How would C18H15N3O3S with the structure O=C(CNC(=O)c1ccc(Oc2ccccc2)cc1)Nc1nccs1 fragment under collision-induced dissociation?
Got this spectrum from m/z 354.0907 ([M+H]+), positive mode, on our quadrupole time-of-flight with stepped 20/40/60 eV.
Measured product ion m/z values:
197.0606 : 100 "C13H9O2+"
101.0174 : 63 "C3H5N2S+"
141.0705 : 36 "C11H9+"
115.0547 : 17
254.0809 : 10 "C15H12NO3+"
154.1229 : 5
189.0352 : 4
98.0965 : 4
CCS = 190.0
